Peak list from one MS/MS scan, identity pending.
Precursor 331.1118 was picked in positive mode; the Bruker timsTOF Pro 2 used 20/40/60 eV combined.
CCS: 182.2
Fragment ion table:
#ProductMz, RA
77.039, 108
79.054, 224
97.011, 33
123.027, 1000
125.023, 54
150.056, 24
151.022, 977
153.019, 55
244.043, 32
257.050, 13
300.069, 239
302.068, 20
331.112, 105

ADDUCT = [M+H]+
FORMULA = C17H18N2O3S
SMILES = CNC(=O)c1ccc(OC)c(NC(=O)c2sccc2C2CC2)c1
